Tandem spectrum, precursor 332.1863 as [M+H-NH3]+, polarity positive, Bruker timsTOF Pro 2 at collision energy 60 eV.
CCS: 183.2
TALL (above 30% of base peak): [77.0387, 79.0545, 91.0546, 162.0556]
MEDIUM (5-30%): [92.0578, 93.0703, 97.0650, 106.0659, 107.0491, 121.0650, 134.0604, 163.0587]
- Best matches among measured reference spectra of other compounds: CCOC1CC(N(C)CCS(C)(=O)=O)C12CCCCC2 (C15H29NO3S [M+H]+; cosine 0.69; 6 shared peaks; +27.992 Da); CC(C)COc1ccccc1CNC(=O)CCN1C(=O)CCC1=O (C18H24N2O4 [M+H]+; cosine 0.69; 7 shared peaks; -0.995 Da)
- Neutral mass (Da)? 348.2049
- Formulas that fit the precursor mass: C19H28N2O4 (+1.9 ppm), C22H27F3 (-2.6 ppm), C19H28F4O (-5.9 ppm); 31 CHNOPSFCl formulas within 10 ppm
- Anyone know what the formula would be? C19H28N2O4
- For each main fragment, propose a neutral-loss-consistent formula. 162.0556 C9H8NO2+; 121.0650 C8H9O+; 91.0546 C7H7+; 79.0545 C6H7+; 77.0387 C6H5+
- Going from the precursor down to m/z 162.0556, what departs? C10H18O2
- What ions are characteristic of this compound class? 91.0546 = benzyl/tropylium, 77.0387 = phenyl
- Canonical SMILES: CCC(C)c1ccccc1OCC(=O)NCC1(C(N)=O)CCOCC1
